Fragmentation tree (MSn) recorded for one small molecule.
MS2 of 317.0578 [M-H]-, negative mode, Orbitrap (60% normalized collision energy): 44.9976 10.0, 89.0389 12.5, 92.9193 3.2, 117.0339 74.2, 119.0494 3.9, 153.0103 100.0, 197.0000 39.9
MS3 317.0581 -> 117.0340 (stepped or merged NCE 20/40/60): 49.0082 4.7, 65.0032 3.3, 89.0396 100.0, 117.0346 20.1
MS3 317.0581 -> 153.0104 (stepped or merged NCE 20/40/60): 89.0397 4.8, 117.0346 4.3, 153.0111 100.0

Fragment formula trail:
C17H14ClO4- -(C9H9ClO3)-> C8H5O-
C17H14ClO4- -(C9H8O3)-> C8H6ClO-
Suggest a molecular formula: C17H15ClO4. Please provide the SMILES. O(CCc1cccc(O)c1)C(=O)C=Cc1ccc(Cl)c(O)c1.
